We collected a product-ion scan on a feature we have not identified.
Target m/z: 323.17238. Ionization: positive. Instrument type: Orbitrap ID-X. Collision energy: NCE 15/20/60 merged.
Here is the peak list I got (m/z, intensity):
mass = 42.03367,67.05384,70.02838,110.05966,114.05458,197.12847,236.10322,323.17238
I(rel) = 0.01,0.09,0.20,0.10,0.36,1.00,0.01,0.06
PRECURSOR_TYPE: [M+H]+. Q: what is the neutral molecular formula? C15H22N4O4. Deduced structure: O1CCN(C(=O)N2CCCC(Oc3cncc(OC)n3)C2)CC1.
